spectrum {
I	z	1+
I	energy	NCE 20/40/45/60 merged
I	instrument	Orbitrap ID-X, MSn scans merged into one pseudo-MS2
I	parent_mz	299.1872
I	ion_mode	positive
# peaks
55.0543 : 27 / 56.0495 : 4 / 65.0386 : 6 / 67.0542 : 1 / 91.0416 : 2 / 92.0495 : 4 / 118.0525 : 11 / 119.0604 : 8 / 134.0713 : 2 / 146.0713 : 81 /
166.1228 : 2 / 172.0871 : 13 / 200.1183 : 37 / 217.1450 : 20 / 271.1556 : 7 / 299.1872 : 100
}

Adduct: [M+H]+
Candidate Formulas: C17H22N4O (+1.9 ppm), C13H27FO6 (+2.5 ppm), C17H30S2 (+3.5 ppm); 8 CHNOPSFCl formulas within 5 ppm
Formula: C17H22N4O
Precursor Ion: C17H23N4O+
Fragments: 200.1183 C12H14N3+, 146.0713 C8H8N3+, 55.0543 C4H7+
Rdbe: 9
Smiles: O=C(NC1CCN(c2nc3ccccc3[nH]2)CC1)C1CCC1
